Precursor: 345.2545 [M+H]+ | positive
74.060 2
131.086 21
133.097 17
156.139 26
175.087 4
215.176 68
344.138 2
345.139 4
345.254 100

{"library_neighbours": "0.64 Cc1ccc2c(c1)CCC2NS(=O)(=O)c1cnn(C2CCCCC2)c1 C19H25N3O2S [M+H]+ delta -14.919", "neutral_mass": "344.2464", "candidate_formulas": "C14H32N8S (+0.5 ppm), C21H32N2O2 (+2.5 ppm), C18H36N2O2S (-7.3 ppm), C16H30F2N6 (-8.1 ppm); 14 CHNOPSFCl formulas within 10 ppm", "formula": "C21H32N2O2", "smiles": "CC1CCC(N(CCO)CC(=O)N(C)C2CCCc3ccccc32)C1", "name": "2-[(2-hydroxyethyl)(3-methylcyclopentyl)amino]-N-methyl-N-(1,2,3,4-tetrahydronaphthalen-1-yl)acetamide", "instrument": "Bruker timsTOF Pro 2", "collision_energy": "20 eV", "ccs": "186.0"}
